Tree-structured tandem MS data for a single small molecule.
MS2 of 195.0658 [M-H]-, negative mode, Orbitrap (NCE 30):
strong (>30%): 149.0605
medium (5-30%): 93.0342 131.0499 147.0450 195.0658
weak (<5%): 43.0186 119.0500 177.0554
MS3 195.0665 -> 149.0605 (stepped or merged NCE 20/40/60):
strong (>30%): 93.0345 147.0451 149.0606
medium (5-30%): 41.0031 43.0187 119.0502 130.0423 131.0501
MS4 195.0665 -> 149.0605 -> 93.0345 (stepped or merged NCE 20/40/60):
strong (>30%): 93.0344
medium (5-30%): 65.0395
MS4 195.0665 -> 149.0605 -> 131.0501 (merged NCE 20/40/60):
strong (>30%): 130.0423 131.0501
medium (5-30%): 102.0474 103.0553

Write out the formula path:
C10H11O4- -(CH2O2)-> C9H9O2- -(C3H4O)-> C6H5O-
C10H11O4- -(CH2O2)-> C9H9O2- -(H2O)-> C9H7O-
Question: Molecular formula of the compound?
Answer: C10H12O4
Question: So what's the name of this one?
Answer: 2-hydroxy-4-(4-hydroxyphenyl)butanoic acid
Question: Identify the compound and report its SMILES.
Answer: O=C(O)C(O)CCc1ccc(O)cc1
